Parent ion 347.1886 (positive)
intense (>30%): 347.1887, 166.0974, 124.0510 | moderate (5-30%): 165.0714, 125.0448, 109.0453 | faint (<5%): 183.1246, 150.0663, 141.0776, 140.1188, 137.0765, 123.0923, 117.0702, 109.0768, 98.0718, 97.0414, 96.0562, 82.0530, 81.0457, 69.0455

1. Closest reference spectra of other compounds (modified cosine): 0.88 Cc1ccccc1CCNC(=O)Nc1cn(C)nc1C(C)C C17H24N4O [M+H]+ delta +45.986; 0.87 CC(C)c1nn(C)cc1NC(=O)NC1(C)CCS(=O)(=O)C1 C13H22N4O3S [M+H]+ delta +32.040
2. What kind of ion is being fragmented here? [M+H]+
3. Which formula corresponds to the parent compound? C18H23FN4O2
4. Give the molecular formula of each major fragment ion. 166.0974 C8H12N3O+; 165.0714 C10H10FO+; 137.0765 C9H10F+; 124.0510 C5H6N3O+; 109.0453 C7H6F+; 96.0562 C4H6N3+
5. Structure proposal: CC(C)c1nn(C)cc1NC(=O)NC1CCCOc2cc(F)ccc21
6. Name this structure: 1-(8-fluoro-2,3,4,5-tetrahydro-1-benzoxepin-5-yl)-3-[1-methyl-3-(propan-2-yl)-1H-pyrazol-4-yl]urea
7. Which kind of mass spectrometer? Bruker timsTOF Pro 2
8. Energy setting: 20/40/60 eV combined
9. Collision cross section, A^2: 189.2
